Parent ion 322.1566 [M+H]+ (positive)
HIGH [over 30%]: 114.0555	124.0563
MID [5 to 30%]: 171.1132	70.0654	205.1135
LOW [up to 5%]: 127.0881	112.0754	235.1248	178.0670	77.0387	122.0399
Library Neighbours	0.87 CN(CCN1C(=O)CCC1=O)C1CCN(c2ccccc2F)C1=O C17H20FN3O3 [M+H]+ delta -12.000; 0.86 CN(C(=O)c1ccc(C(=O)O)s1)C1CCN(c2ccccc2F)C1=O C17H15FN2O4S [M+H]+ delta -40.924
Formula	C16H20FN3O3
Rdbe	8
Smiles	CN(CCN1CCOC1=O)C1CCN(c2ccccc2F)C1=O
Instrument	Bruker timsTOF Pro 2
Collision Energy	40 eV
Ccs	169.2
